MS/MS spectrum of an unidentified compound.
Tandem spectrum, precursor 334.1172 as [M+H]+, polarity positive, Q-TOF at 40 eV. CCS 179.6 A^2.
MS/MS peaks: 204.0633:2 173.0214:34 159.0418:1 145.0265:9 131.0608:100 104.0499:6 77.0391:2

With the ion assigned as [M+H]+, the free molecule has mass 334.1172 - 1.0073 = 333.1099.
Filtering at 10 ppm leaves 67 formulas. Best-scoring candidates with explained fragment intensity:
C14H15F4N3O2 -0.3 ppm, 100%
C12H12FN9O2 +0.4 ppm, 100%
C17H14F3N3O +3.1 ppm, 100%
C15H11N9O +3.8 ppm, 100%
C19H15N3O3 -4.3 ppm, 100%
Coverage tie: C17H14F3N3O and C15H11N9O. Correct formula C17H14F3N3O, mass error +3.1 ppm, RDBE 11.
The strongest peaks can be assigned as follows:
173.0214 C8H4F3O+, loss of C9H11N3
145.0265 C7H4F3+, loss of C10H11N3O
131.0608 C8H7N2+, loss of C9H8F3NO
104.0499 C7H6N+, loss of C10H9F3N2O
Bond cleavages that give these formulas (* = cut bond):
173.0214 *C(=O)c1ccc(C(F)(F)F)cc1
145.0265 *c1ccc(C(F)(F)F)cc1
131.0608 *Cc1nc2ccccc2[nH]1
Structure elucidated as CN(Cc1nc2ccccc2[nH]1)C(=O)c1ccc(C(F)(F)F)cc1; its formula is C17H14F3N3O.
